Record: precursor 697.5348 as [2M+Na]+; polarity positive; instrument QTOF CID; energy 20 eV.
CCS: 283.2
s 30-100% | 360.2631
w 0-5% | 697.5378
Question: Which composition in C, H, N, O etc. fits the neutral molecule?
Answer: C19H35N3O2
Question: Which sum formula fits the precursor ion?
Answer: C38H70N6NaO4+
Question: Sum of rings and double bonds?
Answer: 4
